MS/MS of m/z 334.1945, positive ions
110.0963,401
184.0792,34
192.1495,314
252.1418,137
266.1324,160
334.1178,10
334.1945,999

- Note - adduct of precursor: [M+H]+
- Suggest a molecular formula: C18H27N3OS
- What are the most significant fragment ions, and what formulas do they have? 266.1324 C13H20N3OS+; 192.1495 C11H18N3+; 110.0963 C7H12N+
- Putative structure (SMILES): O=C(CSC1CCCC1)N1C2CCC1CC(n1cc(C)cn1)C2
- Instrument: Orbitrap ID-X
- Energy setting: NCE 20%
